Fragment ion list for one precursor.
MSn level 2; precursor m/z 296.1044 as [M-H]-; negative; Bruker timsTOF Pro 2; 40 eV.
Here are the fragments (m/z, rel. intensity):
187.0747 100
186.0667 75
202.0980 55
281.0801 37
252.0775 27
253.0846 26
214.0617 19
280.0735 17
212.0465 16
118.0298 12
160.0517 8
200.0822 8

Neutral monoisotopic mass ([M-H]-): 296.1044 + 1.0073 = 297.1117 Da
32 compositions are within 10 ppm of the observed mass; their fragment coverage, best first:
C16H15N3O3 +1.1 ppm, 100%
C9H15N9OS -1.2 ppm, 100%
C11H16ClN7O +4.0 ppm, 100%
C14H20NO4P -4.4 ppm, 100%
C10H16N7O2P +4.6 ppm, 100%
Result: C16H15N3O3 (+1.1 ppm, RDBE 11). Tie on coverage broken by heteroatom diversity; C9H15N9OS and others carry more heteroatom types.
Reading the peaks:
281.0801 C15H11N3O3-, loss of a methyl radical (CH3)
280.0735 C15H10N3O3-, loss of CH4
252.0775 C14H10N3O2-, loss of C2H4O
214.0617 C11H8N3O2-, loss of C5H6O
212.0465 C11H6N3O2-, loss of C5H8O
202.0980 C11H12N3O-, loss of C5H2O2
200.0822 C11H10N3O-, loss of C5H4O2
186.0667 C10H8N3O-, loss of C6H6O2
160.0517 C8H6N3O-, loss of C8H8O2
Give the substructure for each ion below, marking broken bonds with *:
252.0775 *c1cccc(-c2cc(NC(=O)c3ccoc3)n(*)n2)c1
202.0980 *Nc1cc(-c2cccc(OC)c2)nn1C
200.0822 *Nc1cc(-c2cccc(OC)c2)nn1C
These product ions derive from COc1cccc(-c2cc(NC(=O)c3ccoc3)n(C)n2)c1, molecular formula C16H15N3O3.
